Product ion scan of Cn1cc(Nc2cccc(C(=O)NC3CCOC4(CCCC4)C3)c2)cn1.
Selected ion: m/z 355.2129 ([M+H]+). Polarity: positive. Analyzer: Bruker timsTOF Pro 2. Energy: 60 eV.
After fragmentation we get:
peaks = [
    (77.0392, 0.35, "C6H5+"),
    (79.0548, 0.29, "C6H7+"),
    (93.0704, 0.30, "C7H9+"),
    (95.0860, 0.35, "C7H11+"),
    (104.0503, 0.33, "C7H6N+"),
    (131.0610, 0.30, "C8H7N2+"),
    (145.0766, 0.60, "C9H9N2+"),
    (155.0607, 1.00, "C10H7N2+"),
    (157.0644, 0.65, "C11H9O+"),
    (171.0797, 0.26),
    (172.0872, 0.57, "C10H10N3+")
]
CCS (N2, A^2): 192.4
